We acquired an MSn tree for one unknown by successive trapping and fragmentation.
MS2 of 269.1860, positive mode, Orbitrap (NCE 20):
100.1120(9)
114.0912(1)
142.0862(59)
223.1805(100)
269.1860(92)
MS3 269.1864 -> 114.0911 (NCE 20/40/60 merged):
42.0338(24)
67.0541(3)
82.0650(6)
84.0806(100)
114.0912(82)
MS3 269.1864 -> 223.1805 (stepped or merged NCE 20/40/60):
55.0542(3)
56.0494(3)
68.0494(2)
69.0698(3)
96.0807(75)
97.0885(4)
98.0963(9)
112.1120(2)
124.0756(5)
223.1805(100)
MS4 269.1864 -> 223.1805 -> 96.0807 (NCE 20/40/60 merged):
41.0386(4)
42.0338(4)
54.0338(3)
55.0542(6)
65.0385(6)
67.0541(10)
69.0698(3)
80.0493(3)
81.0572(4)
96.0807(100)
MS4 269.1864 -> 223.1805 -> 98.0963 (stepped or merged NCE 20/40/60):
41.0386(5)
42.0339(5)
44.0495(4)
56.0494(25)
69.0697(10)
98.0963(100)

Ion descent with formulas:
C14H25N2O3+ -(C8H13NO2)-> C6H12NO+
C14H25N2O3+ -(CH2O2)-> C13H23N2O+ -(C7H13NO)-> C6H10N+
C14H25N2O3+ -(CH2O2)-> C13H23N2O+ -(C7H11NO)-> C6H12N+
adduct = [M+H]+
formula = C14H24N2O3
smiles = CC1CCN(C(=O)CN2CCCC2(C)C(=O)O)CC1
